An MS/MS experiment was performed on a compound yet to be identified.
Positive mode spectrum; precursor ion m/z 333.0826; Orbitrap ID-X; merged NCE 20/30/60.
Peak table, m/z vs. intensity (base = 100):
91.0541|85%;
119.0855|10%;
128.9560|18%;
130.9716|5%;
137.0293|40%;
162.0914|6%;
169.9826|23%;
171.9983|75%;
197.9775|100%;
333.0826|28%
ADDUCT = [M+H]+
FORMULA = C17H17ClN2OS
SMILES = CC(CNC(=O)c1cc2sc(Cl)cc2n1C)c1ccccc1
